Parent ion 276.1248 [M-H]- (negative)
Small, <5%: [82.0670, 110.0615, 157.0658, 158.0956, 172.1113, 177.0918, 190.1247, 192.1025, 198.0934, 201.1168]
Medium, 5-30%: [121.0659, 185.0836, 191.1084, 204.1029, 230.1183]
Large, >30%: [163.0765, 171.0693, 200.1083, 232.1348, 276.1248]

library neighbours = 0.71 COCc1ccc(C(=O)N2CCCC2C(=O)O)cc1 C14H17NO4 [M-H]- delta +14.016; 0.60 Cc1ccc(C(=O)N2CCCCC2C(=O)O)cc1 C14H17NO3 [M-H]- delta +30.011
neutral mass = 277.1314
formula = C15H19NO4
fragments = 232.1348 C14H18NO2-; 230.1183 C14H16NO2-; 204.1029 C12H14NO2-; 200.1083 C13H14NO-; 177.0918 C11H13O2-; 171.0693 C11H9NO-; 121.0659 C8H9O-; 82.0670 C5H8N-
neutral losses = CO2 (carbon dioxide) to 232.1348, CH2O2 (formic acid (or H2O + CO)) to 230.1183
smiles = COCc1cccc(C(=O)N(C2CC2)C(C)C(=O)O)c1
instrument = Bruker timsTOF Pro 2
collision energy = 20 eV
ccs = 166.2
